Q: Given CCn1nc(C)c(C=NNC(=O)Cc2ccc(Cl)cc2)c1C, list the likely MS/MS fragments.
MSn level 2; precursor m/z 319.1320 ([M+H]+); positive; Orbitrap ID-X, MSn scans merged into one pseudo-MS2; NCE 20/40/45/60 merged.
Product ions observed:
peakList <- data.frame(mz = c(319.1319, 122.0710, 150.1024, 125.1071, 167.1290, 97.0758, 42.0337, 125.0150, 70.0648, 54.0337, 81.0445, 89.0384, 56.0494),
  i = c(999, 456, 416, 245, 150, 123, 121, 121, 119, 110, 73, 36, 29),
  ion = c("C16H20ClN4O+", "C6H8N3+", "C8H12N3+", "C7H13N2+", "C8H15N4+", "C5H9N2+", "C2H4N+", "C7H6Cl+", NA, NA, NA, "C7H5+", NA))
